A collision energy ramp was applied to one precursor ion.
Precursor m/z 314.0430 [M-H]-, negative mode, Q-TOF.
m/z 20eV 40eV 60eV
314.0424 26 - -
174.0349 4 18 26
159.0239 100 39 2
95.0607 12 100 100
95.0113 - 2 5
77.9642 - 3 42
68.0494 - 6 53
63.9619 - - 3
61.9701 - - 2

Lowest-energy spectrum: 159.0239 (C5H7N2O2S-) on top. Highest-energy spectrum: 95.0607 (C5H7N2-) on top.
Label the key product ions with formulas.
159.0239 C5H7N2O2S-, 95.0607 C5H7N2-, 77.9642 NO2S-
Which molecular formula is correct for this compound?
C9H12F3N3O4S
Best-matching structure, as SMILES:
c1nn(C)c(S(=O)(=O)NC(CC(F)(F)F)C(=O)O)c1C
